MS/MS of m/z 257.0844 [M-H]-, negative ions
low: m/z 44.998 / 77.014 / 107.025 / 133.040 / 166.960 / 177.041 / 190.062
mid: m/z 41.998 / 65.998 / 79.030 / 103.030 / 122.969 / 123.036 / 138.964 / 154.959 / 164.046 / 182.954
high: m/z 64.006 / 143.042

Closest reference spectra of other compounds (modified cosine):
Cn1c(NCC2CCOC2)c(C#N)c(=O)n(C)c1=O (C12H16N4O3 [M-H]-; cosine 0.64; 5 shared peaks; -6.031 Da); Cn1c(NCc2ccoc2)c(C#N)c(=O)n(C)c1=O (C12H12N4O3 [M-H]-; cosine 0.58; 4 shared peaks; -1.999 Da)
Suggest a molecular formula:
C10H12F2N4O2
Fragmentation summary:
190.062 C9H8N3O2-, 177.041 C7H5N4O2-, 164.046 C7H6N3O2-, 107.025 C5H3N2O-, 41.998 CNO-
Hallmark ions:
41.998 = cyanate
Structure, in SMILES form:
Cn1c(NCC(C)(F)F)c(C#N)c(=O)n(C)c1=O
Which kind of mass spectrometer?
Orbitrap ID-X
Collision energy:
NCE 60%
